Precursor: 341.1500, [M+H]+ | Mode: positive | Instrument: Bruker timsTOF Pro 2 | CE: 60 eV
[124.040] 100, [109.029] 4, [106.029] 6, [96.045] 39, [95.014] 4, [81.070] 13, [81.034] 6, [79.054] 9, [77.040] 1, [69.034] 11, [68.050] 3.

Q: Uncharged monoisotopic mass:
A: 340.1423
Q: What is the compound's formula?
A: C19H20N2O4
Q: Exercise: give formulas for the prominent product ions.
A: 124.040 C6H6NO2+, 96.045 C5H6NO+, 81.070 C6H9+
Q: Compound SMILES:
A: N#Cc1cccc(OCc2ccoc2C(=O)NC2CCC(O)CC2)c1
